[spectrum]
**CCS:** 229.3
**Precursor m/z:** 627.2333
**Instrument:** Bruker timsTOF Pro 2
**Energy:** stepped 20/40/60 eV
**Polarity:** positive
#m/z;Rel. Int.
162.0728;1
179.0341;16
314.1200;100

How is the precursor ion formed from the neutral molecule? [2M+H]+. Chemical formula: C15H17F2NO4. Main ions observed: 314.1200 C15H18F2NO4+; 179.0341 C9H7O4+. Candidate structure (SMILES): O=C(O)COc1ccc(C(=O)N2CCC(C(F)F)CC2)cc1. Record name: 2-{4-[4-(difluoromethyl)piperidine-1-carbonyl]phenoxy}acetic acid.
